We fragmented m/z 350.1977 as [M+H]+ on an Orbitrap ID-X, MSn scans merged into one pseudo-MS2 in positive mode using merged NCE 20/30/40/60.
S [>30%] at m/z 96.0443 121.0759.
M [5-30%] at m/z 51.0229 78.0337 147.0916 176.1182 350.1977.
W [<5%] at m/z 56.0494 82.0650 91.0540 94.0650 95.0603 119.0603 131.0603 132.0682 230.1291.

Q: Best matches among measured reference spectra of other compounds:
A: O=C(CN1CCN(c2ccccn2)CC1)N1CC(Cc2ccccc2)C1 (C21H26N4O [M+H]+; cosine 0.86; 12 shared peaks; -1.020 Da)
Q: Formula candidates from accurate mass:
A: C20H23N5O (+0.5 ppm), C12H24F5N5O (+0.9 ppm), C9H26ClF2N9O (-3.6 ppm), C19H27NO5 (+4.3 ppm), C17H29F2NO2S (+4.9 ppm); 15 CHNOPSFCl formulas within 5 ppm
Q: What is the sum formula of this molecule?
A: C20H23N5O
Q: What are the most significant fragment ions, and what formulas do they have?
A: 176.1182 C10H14N3+, 147.0916 C9H11N2+, 121.0759 C7H9N2+, 96.0443 C5H6NO+, 78.0337 C5H4N+
Q: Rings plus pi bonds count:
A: 12
Q: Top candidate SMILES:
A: O=C(CN1CCN(c2ccccn2)CC1)N1N=CCC1c1ccccc1
